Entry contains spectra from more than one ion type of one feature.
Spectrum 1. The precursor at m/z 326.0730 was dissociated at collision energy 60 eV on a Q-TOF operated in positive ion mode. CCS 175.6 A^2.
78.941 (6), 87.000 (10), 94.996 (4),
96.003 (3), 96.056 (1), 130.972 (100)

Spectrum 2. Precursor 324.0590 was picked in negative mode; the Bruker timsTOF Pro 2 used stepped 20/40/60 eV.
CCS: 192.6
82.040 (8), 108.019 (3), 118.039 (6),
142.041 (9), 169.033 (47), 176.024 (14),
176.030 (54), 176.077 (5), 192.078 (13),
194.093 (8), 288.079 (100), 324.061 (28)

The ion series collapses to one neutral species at 325.0657 from 326.0730 as [M+H]+, 325.0663 from 324.0590 as [M-H]-.
1. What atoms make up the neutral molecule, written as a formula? C14H16ClN3O2S
2. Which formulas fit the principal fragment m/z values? from the [M+H]+ precursor, 130.972 C5H4ClS+, 94.996 C5H3S+
3. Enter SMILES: s1c(Cl)ccc1Cn1nccc1NC(=O)CC1CCCO1
